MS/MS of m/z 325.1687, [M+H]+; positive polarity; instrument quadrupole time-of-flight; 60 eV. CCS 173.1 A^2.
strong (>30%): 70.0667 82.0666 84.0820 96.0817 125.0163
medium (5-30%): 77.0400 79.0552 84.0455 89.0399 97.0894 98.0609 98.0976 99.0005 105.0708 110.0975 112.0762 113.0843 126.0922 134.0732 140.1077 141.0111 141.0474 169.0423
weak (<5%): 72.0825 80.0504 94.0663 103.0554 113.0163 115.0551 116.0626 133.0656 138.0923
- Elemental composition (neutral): C17H25ClN2O2
- Identify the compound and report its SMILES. CNCC1CCCN(C(=O)C(C)Oc2ccc(Cl)cc2C)C1
- What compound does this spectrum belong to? 2-(4-chloro-2-methylphenoxy)-1-{3-[(methylamino)methyl]piperidin-1-yl}propan-1-one
